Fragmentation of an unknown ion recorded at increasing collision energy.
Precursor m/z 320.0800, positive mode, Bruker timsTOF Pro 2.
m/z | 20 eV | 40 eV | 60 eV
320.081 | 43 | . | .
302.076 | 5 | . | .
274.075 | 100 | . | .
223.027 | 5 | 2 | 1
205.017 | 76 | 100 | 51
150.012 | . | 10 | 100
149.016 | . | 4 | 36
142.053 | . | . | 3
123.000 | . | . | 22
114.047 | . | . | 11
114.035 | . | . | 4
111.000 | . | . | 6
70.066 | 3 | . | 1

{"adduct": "[M+H]+", "fragments": "274.075 C14H13ClN3O+; 205.017 C10H6ClN2O+", "formula": "C15H14ClN3O3", "smiles": "O=C(O)C1CCCN1C(=O)c1cc(-c2ccccc2Cl)[nH]n1"}
